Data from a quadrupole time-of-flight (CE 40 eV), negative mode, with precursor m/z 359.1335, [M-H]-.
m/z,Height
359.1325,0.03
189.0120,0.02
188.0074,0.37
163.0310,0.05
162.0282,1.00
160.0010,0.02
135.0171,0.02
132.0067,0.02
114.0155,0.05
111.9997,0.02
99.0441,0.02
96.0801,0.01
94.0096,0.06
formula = C15H19F3N4O3
groups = urea, morpholine, trifluoromethyl
smiles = c1cc(C(F)(F)F)nnc1NC(=O)N1CC(C)OC2(CCOC2C)C1
